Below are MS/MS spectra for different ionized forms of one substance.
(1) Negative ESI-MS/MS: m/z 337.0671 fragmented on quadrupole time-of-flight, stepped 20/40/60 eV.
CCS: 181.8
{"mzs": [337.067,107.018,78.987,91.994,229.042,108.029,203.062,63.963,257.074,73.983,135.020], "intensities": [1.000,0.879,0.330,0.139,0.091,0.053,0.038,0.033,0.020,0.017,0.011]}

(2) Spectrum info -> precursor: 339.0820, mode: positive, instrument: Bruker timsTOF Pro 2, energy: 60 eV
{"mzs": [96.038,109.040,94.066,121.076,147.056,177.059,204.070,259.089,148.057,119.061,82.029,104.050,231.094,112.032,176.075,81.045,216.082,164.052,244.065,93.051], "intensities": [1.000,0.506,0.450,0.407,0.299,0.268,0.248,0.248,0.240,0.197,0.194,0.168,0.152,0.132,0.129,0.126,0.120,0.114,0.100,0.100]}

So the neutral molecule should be 338.0744 from 337.0671 as [M-H]-, 338.0747 from 339.0820 as [M+H]+.
So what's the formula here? C15H15FN2O4S
Main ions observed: from the [M+H]+ precursor, 231.094 C13H12FN2O+, 121.076 C7H9N2+, 112.032 C6H5FO+, 96.038 C6H5F+
Putative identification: N-[6-(4-fluorophenoxy)pyridin-3-yl]-2-methanesulfonylpropanamide
Give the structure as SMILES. O=C(Nc1ccc(Oc2ccc(F)cc2)nc1)C(C)S(C)(=O)=O
